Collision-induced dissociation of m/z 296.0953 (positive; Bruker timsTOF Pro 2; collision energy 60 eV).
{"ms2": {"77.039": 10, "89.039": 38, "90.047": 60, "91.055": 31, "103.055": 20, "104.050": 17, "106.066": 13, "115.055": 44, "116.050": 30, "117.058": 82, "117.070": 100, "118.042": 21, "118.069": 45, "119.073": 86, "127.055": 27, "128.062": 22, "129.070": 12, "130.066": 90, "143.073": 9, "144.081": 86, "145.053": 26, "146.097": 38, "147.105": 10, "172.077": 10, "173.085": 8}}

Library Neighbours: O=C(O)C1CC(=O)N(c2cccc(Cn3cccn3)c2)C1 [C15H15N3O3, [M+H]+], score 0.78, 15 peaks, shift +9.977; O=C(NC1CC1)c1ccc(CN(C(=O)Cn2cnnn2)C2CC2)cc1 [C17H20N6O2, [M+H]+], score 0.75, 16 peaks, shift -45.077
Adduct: [M+H-H2O]+
Candidate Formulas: C9H18Cl2FN7 (+0.4 ppm), C14H19NO5S (+0.6 ppm), C15H15N5OS (-3.7 ppm); 46 CHNOPSFCl formulas within 10 ppm
Formula: C14H19NO5S
Fragments: 144.081 C10H10N+, 130.066 C9H8N+, 119.073 C8H9N+, 117.070 C9H9+, 117.058 C8H7N+
Smiles: COCCS(=O)(=O)Nc1cc2c(cc1C(=O)O)CCCC2
